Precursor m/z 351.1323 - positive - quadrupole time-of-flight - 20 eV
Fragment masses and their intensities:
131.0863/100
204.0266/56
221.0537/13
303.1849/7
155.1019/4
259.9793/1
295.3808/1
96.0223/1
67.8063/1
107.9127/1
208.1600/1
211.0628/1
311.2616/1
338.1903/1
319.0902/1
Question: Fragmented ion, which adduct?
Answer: [M+H]+
Question: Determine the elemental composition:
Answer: C18H17F3N2O2
Question: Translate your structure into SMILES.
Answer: O=C(Cn1cc(C(F)(F)F)ccc1=O)NC1CCCc2ccccc21
